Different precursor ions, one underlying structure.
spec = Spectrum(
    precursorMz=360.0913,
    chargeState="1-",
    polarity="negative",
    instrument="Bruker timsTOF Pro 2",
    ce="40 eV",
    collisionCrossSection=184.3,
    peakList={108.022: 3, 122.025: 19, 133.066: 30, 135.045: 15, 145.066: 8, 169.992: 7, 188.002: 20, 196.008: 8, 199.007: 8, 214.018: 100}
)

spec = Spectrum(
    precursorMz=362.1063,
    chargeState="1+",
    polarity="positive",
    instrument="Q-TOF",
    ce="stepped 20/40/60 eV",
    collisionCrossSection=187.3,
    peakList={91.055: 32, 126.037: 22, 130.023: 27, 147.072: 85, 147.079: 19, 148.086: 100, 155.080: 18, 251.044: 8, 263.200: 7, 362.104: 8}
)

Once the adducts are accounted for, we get 361.0986 from 360.0913 as [M-H]-, 361.0990 from 362.1063 as [M+H]+.
formula	C18H19NO5S
fragments	from the [M+H]+ precursor, 148.086 C10H12O+, 147.079 C10H11O+, 126.037 C6H8NS+, 91.055 C7H7+
smiles	C1COc2c(cccc2S(=O)(=O)NCC2CCOc3ccccc32)O1
